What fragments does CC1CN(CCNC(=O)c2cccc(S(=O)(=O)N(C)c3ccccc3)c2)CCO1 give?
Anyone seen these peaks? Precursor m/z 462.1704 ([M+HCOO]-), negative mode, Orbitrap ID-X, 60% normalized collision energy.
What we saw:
[106.066, 100] C7H8N-
[44.998, 71]
[170.027, 9] C7H8NO2S-
[246.137, 8]
[63.962, 7] O2S-
[139.993, 7]
[146.060, 4] C9H8NO-
[278.126, 4]
